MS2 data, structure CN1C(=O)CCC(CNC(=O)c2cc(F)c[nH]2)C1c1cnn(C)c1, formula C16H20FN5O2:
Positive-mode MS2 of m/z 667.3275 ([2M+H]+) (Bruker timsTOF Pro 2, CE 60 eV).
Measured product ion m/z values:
95.062|0.02  121.076|0.11 [C7H9N2+]  133.077|0.64  147.092|0.04  148.100|0.02  149.108|0.09 [C9H13N2+]  163.087|0.16  175.087|0.26 [C10H11N2O+]  194.129|0.59 [C10H16N3O+]  206.129|1.00 [C11H16N3O+]
Ion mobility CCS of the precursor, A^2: 263.0
